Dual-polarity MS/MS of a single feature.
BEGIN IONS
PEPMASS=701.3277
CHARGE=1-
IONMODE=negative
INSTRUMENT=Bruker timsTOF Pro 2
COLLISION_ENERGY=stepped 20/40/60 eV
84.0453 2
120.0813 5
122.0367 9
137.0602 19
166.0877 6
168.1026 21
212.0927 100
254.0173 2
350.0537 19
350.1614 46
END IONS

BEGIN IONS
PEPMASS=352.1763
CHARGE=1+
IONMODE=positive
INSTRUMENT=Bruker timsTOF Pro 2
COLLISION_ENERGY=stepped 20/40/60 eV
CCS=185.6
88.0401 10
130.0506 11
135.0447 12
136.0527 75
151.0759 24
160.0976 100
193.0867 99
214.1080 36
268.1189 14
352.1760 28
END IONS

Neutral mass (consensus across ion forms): 351.1675 from 701.3277 as [2M-H]-; 351.1690 from 352.1763 as [M+H]+
FORMULA	C18H25NO6
FRAGMENTS	from the [2M-H]- precursor, 350.1614 C18H24NO6-, 212.0927 C10H14NO4-, 168.1026 C9H14NO2-, 137.0602 C8H9O2-, 122.0367 C7H6O2-
SMILES	COc1cc(C)ccc1OCCC(=O)N(CC(=O)O)C1CCOCC1
